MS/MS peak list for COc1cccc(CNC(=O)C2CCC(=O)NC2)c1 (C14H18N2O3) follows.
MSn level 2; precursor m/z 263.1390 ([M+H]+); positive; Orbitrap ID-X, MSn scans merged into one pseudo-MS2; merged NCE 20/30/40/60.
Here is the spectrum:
mass/charge = 52.0307,65.0385,77.0384,78.0463,91.0541,95.0489,121.0647,263.1404
Height = 9,29,8,42,46,9,100,11
label = C4H4+,C5H5+,C6H5+,C6H6+,C7H7+,C6H7O+,C8H9O+,C14H19N2O3+
